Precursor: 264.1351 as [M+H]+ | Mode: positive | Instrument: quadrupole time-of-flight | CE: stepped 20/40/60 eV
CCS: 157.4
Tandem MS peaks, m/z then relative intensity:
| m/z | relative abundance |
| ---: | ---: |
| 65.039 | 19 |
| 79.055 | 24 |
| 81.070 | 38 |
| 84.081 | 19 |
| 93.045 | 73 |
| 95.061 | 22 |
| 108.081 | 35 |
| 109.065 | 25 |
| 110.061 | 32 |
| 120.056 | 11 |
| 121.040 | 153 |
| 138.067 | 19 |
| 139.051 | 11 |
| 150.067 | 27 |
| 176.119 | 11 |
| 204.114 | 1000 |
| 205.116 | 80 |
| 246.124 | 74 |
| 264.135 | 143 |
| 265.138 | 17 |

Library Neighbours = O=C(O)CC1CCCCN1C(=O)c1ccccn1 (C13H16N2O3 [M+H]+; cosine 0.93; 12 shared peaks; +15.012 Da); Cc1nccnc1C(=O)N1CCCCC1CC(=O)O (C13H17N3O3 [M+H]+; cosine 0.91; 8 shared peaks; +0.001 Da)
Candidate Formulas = C13H17N3O3 (+3.2 ppm), C12H22ClNO3 (-3.8 ppm), C11H19F2N3S (+4.0 ppm), C11H14FN7 (-6.3 ppm), C13H17F4N (-7.2 ppm); 12 CHNOPSFCl formulas within 10 ppm
Formula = C13H17N3O3
Fragments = 246.124 C13H16N3O2+; 204.114 C11H14N3O+; 121.040 C6H5N2O+; 110.061 C6H8NO+; 108.081 C7H10N+; 93.045 C5H5N2+; 81.070 C6H9+
Neutral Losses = H2O (water) to 246.124, C2H4O2 (acetic acid) to 204.114
Smiles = Cc1ccc(C(=O)N2CCCCC2CC(=O)O)nn1
